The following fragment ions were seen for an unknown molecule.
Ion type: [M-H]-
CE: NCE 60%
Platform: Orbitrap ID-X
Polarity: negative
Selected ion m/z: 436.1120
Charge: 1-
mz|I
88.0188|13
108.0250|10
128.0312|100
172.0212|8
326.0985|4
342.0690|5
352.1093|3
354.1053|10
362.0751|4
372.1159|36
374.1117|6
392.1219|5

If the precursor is [M-H]-, then M = 436.1120 + 1.0073 = 437.1193 Da.
Accurate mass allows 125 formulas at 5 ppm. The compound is C22H22ClF2NO4 (-2.9 ppm, 11 rings plus double bonds).
How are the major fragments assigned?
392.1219 C21H21ClF2NO2-, loss of carbon dioxide (CO2)
372.1159 C21H20ClFNO2-, loss of CHFO2
362.0751 C22H14ClFNO-, loss of FH7O3
354.1053 C21H18ClFNO-, loss of CH3FO3
172.0212 C7H4F2NO2-, loss of C15H17ClO2
128.0312 C6H4F2N-, loss of C16H17ClO4
108.0250 C6H3FN-, loss of C16H18ClFO4
Correct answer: CC1(C)CCC(C)(C)c2c1cc(C(=O)Nc1cc(F)c(C(=O)O)c(F)c1)c(O)c2Cl with formula C22H22ClF2NO4
Predicted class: Benzene and substituted derivatives / Anilides
